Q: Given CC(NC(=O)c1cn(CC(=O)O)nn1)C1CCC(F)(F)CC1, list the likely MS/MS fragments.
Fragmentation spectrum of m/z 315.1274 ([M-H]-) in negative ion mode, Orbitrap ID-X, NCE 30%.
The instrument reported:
243.1316:9 223.1254:100 203.1190:17 174.0922:3 166.1036:6 125.0717:8 123.0562:7 97.0767:15 97.0405:5 96.0451:5 95.0247:2 82.0295:3 68.0501:6 66.0345:3 54.0344:15 41.9981:14
